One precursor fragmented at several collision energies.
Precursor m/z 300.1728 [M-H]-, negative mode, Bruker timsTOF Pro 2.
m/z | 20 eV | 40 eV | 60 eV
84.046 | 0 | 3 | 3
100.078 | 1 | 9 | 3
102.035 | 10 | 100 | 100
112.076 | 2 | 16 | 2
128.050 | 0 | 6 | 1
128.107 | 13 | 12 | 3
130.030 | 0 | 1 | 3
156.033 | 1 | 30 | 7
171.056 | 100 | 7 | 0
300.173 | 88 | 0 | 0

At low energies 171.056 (C10H7N2O-) dominates the spectrum; 102.035 (C7H4N-) does so at high energies.
1. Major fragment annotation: 171.056 C10H7N2O-, 156.033 C9H4N2O-, 128.107 C7H14NO-, 112.076 C6H10NO-, 102.035 C7H4N-
2. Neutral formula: C17H23N3O2
3. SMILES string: CC(NC(=O)N1CCCC(C)(O)CC1)c1cccc(C#N)c1
